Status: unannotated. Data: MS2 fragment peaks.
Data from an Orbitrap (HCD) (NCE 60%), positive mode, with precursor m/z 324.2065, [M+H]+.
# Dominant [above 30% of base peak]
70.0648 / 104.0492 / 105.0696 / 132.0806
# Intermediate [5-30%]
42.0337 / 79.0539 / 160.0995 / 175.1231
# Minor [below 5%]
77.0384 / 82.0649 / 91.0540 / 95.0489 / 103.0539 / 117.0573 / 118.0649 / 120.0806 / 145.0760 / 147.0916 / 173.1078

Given [M+H]+, one obtains M = 324.2065 - 1.0073 = 323.1992 Da.
Accurate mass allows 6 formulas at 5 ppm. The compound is C20H25N3O (-1.7 ppm, 10 rings plus double bonds).
Main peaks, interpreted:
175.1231 C11H15N2+, loss of C9H11NO
160.0995 C10H12N2+, loss of C10H14NO
132.0806 C9H10N+, loss of C11H16N2O
105.0696 C8H9+, loss of C12H17N3O
104.0492 C7H6N+, loss of C13H20N2O
95.0489 C6H7O+, loss of C14H19N3
79.0539 C6H7+, loss of C14H19N3O
70.0648 C4H8N+, loss of C16H18N2O
42.0337 C2H4N+, loss of C18H22N2O
Substructure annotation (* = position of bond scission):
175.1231 *CN1CCN(c2ccccc2)CC1
160.0995 *N1CCN(c2ccccc2)CC1
105.0696 *Cc1ccc(C)cc1
79.0539 *c1ccccc1
We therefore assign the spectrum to Cc1ccc(CNC(=O)CN2CCN(c3ccccc3)CC2)cc1, a compound of formula C20H25N3O.
